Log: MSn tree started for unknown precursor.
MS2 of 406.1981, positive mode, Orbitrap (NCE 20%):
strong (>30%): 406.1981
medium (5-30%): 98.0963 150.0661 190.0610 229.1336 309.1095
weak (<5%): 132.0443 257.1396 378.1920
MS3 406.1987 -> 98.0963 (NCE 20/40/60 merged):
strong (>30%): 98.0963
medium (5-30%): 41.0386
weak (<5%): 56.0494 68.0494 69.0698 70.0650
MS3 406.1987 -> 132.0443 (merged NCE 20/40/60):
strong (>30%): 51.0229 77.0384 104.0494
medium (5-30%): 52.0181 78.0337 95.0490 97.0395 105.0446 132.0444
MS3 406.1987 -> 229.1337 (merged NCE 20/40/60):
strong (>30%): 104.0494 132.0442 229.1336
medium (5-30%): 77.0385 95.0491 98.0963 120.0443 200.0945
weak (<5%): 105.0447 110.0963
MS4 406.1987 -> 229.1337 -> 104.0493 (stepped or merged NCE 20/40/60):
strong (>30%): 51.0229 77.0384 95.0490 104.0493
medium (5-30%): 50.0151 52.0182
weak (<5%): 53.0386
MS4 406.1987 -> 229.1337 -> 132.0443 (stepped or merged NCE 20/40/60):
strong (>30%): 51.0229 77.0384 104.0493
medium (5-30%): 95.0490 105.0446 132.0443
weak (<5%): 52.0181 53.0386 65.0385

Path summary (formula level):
C21H24N7O2+ -(C15H12N6O2)-> C6H12N+
ADDUCT: [M+H]+
FORMULA: C21H23N7O2
SMILES: Cc1cn2nc(OCC3CCN(C(=O)Cn4nnc5ccccc54)CC3)ccc2n1
